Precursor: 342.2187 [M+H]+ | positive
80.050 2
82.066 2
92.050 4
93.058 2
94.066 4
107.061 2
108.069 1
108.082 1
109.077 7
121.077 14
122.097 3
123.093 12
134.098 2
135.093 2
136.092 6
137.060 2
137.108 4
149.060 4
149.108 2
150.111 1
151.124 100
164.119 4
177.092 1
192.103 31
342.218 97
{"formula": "C20H27N3O2", "groups": "secondary amine, benzene ring, pyridine", "smiles": "CCC(NCc1ccc(N(C)CC)nc1)c1ccc2c(c1)OCCO2", "instrument": "Bruker timsTOF Pro 2", "collision_energy": "20/40/60 eV combined"}
